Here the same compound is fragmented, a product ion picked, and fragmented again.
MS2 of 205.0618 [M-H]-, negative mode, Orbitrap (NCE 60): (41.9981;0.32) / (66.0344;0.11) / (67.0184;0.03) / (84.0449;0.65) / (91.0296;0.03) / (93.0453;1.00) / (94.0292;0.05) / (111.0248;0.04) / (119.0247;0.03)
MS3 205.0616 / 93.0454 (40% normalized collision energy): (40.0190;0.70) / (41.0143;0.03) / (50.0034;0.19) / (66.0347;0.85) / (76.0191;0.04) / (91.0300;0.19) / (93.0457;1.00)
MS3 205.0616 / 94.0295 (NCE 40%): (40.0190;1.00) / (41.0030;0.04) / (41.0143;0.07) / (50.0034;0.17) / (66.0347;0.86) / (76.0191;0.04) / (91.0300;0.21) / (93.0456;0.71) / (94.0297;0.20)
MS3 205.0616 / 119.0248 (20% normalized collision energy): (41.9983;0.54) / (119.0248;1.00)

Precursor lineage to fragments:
C10H9N2O3-, minus C5H4O3 gives C5H5N2-
C10H9N2O3-, minus C5H5NO2 gives C5H4NO-
C10H9N2O3-, minus C4H6O2 gives C6H3N2O-
FORMULA	C10H10N2O3
SMILES	O=C(O)c1ccnc(NC(=O)C2CC2)c1
